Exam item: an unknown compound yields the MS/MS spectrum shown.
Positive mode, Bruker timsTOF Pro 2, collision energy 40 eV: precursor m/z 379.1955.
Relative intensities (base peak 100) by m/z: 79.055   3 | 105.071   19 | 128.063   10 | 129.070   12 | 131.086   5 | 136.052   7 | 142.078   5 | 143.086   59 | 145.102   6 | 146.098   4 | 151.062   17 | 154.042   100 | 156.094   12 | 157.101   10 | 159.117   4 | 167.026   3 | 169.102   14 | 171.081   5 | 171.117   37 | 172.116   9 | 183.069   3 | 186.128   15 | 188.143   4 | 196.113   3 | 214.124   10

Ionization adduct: [M+H]+. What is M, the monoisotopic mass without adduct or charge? 378.1867. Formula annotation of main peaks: 171.117 C13H15+, 169.102 C13H13+, 154.042 C6H5FN3O+, 151.062 C6H7N4O+, 143.086 C11H11+. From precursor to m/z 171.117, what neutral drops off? C6H10F2N4O2. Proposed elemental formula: C19H24F2N4O2. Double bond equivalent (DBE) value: 9. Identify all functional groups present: alcohol; urea; benzene ring; piperidine; pyrazole. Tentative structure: Cc1cccc(CC2(O)CCN(C(=O)Nc3cnn(C)c3C(F)F)CC2)c1. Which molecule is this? N-[5-(difluoromethyl)-1-methyl-1H-pyrazol-4-yl]-4-hydroxy-4-[(3-methylphenyl)methyl]piperidine-1-carboxamide.
